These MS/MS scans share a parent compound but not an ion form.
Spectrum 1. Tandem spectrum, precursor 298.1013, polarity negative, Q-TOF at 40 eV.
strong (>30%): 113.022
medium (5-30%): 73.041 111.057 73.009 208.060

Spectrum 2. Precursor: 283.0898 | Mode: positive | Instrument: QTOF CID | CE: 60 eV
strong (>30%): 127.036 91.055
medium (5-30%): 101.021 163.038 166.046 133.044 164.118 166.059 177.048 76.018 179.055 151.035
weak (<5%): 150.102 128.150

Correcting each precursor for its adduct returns 299.1086 from 298.1013 as [M-H]-; 299.1091 from 283.0898 as [M+H-NH3]+.
Molecular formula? C13H15F2N3O3
Annotated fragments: from the [M-H]- precursor, 208.060 C11H8F2NO-; 113.022 C6H3F2-; 111.057 C5H7N2O-; 73.041 C2H5N2O-
Structure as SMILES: NC(=O)NC(=O)CNC1CCOC1c1ccc(F)c(F)c1
